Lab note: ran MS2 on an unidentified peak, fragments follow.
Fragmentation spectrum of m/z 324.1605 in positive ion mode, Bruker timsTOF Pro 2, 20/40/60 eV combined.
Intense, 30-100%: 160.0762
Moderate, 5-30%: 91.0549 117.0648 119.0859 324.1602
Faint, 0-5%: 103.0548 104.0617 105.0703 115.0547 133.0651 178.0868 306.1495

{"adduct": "[M+H]+", "formula": "C20H21NO3", "smiles": "Cc1ccc(CC(=O)N2CCc3cccc(C(=O)O)c3C2)cc1C"}
